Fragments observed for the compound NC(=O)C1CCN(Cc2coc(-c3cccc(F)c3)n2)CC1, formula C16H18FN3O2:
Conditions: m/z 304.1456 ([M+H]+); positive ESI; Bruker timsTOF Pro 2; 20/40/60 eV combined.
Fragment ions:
121.046=100.0 287.120=84.7 [C16H16FN2O2+] 304.146=63.7 [C16H19FN3O2+] 148.056=33.1 [C9H7FN+] 176.051=29.0 [C10H7FNO+] 101.039=28.8 259.125=5.3 [C15H16FN2O+] 141.103=3.6 [C7H13N2O+] 129.046=3.3 75.023=3.2 [C6H3+]
Ion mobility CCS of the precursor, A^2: 172.9
